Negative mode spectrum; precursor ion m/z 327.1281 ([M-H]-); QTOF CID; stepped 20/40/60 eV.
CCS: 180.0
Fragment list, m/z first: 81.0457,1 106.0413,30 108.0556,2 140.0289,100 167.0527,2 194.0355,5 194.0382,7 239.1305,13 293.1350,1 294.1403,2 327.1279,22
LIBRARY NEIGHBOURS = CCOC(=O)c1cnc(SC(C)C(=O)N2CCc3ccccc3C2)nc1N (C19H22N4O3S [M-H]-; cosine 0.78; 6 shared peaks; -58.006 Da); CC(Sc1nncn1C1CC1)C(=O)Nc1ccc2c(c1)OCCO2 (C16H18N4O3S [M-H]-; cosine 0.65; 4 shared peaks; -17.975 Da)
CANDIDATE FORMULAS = C17H20N4OS (-1.2 ppm), C11H19F3N4O4 (-1.4 ppm), C15H27Cl2FO2 (-5.6 ppm), C9H18F6N4O2 (+6.0 ppm), C12H17F5N4O (+9.5 ppm); 47 CHNOPSFCl formulas within 10 ppm
FORMULA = C17H20N4OS
FRAGMENTS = 194.0382 C8H8N3OS-, 140.0289 C5H6N3S-, 106.0413 C5H4N3-
GROUPS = amide, thioether, benzene ring, pyrimidine
SMILES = Cc1cc(N)nc(SC(C)C(=O)N2CCc3ccccc3C2)n1
NAME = 2-[(4-amino-6-methylpyrimidin-2-yl)sulfanyl]-1-(1,2,3,4-tetrahydroisoquinolin-2-yl)propan-1-one
